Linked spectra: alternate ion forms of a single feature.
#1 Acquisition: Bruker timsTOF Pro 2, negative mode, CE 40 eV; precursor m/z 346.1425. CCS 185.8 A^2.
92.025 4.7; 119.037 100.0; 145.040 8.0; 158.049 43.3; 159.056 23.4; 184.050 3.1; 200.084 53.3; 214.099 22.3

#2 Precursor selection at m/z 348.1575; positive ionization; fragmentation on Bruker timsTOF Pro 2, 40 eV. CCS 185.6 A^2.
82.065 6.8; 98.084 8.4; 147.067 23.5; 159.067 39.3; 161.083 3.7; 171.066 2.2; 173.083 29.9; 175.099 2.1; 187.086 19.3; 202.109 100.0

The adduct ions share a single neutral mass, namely 347.1498 from 346.1425 as [M-H]-; 347.1502 from 348.1575 as [M+H]+.
- Deduce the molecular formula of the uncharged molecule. C18H17N7O
- Top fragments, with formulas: from the [M-H]- precursor, 214.099 C12H12N3O-, 200.084 C11H10N3O-, 159.056 C9H7N2O-, 158.049 C7H4N5-, 119.037 C5H3N4-
- Give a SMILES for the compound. N#Cc1nccnc1N1CCN(Cc2nc3ccccc3c(=O)[nH]2)CC1
